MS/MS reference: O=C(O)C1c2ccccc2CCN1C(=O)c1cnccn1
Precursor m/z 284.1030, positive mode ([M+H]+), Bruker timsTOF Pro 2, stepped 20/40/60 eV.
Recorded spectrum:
| m/z | rel. int. |
|---|---|
| 79.0297 | 39 |
| 107.0245 | 13 |
| 115.0548 | 4 |
| 132.0810 | 4 |
| 238.0981 | 100 |
CCS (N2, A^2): 236.3
